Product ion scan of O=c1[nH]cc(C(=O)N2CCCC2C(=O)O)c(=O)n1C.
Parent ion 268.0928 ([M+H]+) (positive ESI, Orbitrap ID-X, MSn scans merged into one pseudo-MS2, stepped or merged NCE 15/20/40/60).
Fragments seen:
tall (above 30% of base peak): 222.087 [C10H12N3O3+]; 116.070 [C5H10NO2+]; 70.065 [C4H8N+]
medium (5-30%): 268.093 [C11H14N3O5+]; 250.082 [C11H12N3O4+]; 171.040; 68.997 [C3HO2+]
short (below 5%): 153.029 [C6H5N2O3+]; 114.018 [C4H4NO3+]
